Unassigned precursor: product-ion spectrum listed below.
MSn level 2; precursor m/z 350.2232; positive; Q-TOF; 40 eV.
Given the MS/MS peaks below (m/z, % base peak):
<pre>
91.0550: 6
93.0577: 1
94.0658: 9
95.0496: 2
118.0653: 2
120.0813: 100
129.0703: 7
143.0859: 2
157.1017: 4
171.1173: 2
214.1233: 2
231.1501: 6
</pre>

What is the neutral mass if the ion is [M+H]+? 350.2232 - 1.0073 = 349.2159 Da.
We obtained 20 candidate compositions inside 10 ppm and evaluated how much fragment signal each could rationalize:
C22H27N3O +1.5 ppm, 96%
C19H28FN3O2 -1.8 ppm, 96%
C20H32NO2P -3.3 ppm, 96%
C19H31N3OS -8.2 ppm, 96%
Fragment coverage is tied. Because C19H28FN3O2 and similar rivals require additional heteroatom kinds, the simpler C22H27N3O is chosen (+1.5 ppm; RDBE 11).
Reading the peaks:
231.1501 C14H19N2O+, loss of C8H9N
157.1017 C12H13+, loss of C10H15N3O
129.0703 C10H9+, loss of C12H19N3O
120.0813 C8H10N+, loss of C14H18N2O
94.0658 C6H8N+, loss of C16H20N2O
91.0550 C7H7+, loss of C15H21N3O; benzyl/tropylium
Portions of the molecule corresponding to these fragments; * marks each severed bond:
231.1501 *NC(=O)N1CC(c2ccccc2)C2(CCC2)C1
120.0813 *C(C)Cc1ccncc1
94.0658 *Cc1ccncc1
91.0550 *C(*)c1ccccc1
Note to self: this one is CC(Cc1ccncc1)NC(=O)N1CC(c2ccccc2)C2(CCC2)C1, C22H27N3O.
